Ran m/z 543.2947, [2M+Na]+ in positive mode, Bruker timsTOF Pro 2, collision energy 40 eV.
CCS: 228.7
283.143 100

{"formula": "C15H20N2O2"}
